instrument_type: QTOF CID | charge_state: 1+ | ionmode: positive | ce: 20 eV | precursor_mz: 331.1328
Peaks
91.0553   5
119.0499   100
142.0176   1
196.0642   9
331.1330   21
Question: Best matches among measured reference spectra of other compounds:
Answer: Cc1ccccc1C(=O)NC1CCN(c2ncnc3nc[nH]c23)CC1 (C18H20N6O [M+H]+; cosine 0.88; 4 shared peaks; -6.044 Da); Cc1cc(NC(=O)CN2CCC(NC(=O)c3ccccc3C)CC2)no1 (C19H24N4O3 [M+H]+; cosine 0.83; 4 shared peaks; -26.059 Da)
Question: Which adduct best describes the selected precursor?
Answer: [M+H]+
Question: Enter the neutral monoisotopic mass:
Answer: 330.1247
Question: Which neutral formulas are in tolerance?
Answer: C17H19ClN4O (+2.4 ppm), C9H23ClN6O3S (+4.4 ppm), C10H13F3N10 (-6.5 ppm); 64 CHNOPSFCl formulas within 10 ppm
Question: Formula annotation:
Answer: C17H19ClN4O
Question: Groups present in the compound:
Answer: amide, benzene ring, piperidine, pyrimidine, aryl chloride
Question: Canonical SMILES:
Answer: c1(N2CCC(NC(=O)c3ccccc3C)CC2)ncc(Cl)cn1
Question: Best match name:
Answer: N-[1-(5-chloropyrimidin-2-yl)piperidin-4-yl]-2-methylbenzamide
